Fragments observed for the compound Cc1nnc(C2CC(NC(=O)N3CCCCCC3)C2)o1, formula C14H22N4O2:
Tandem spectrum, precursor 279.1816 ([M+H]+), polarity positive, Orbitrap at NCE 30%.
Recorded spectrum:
dominant (over 30%) at m/z 100.112 [C6H14N+] / 126.091 [C7H12NO+] / 180.077 [C8H10N3O2+].
intermediate (5 to 30%) at m/z 55.054 [C4H7+] / 83.085 [C6H11+] / 98.096 [C6H12N+] / 137.071 [C7H9N2O+] / 139.050.
minor (up to 5%) at m/z 279.181 [C14H23N4O2+].
